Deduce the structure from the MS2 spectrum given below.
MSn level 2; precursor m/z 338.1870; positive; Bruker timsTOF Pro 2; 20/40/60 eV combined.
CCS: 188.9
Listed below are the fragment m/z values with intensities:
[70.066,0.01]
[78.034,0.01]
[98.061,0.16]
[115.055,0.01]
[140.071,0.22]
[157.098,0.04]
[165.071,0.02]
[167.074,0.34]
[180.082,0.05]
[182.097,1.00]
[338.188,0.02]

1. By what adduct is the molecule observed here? [M+H]+
2. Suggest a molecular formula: C20H23N3O2
3. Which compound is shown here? 3-(2-oxopyrrolidin-1-yl)-N-{1-[4-(pyridin-3-yl)phenyl]ethyl}propanamide
4. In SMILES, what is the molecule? CC(NC(=O)CCN1CCCC1=O)c1ccc(-c2cccnc2)cc1
